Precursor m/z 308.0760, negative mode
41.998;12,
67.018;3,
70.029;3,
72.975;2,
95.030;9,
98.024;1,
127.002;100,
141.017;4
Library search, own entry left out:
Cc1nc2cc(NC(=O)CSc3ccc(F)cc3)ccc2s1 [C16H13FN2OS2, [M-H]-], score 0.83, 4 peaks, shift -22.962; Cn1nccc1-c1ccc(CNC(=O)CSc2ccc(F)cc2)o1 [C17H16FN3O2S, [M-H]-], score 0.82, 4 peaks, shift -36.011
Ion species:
[M-H]-
Formulas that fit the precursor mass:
C15H16FNO3S (-0.7 ppm), C9H15F4NO6 (-0.9 ppm), C7H18ClF2N5O2S (-1.6 ppm), C12H17F2NO4S (-4.4 ppm); 22 CHNOPSFCl formulas within 5 ppm
Based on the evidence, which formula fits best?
C15H16FNO3S
Parent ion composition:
C15H15FNO3S-
What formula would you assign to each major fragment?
95.030 C6H4F-; 41.998 CNO-
The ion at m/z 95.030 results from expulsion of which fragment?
C9H11NO3S
Proposed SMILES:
CC(O)(CNC(=O)CSc1ccc(F)cc1)c1ccco1
Instrument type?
Orbitrap ID-X
Collision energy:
NCE 60
